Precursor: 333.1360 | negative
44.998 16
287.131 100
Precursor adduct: [M+HCOO]-. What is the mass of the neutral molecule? 288.1386. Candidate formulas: C7H21FN6O3S (-0.7 ppm), C12H23F3O2S (+2.5 ppm), C15H17FN4O (-2.9 ppm); 12 CHNOPSFCl formulas within 5 ppm. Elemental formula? C15H17FN4O. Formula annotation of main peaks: 287.131 C15H16FN4O-. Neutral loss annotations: CH2O2 (formic acid from the adduct) to 287.131. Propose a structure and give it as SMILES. Cc1nc2n(n1)CC(NC(=O)Cc1ccc(F)cc1)CC2. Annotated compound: 2-(4-fluorophenyl)-N-{2-methyl-5H,6H,7H,8H-[1,2,4]triazolo[1,5-a]pyridin-6-yl}acetamide. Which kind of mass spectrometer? Orbitrap ID-X. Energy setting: NCE 15.
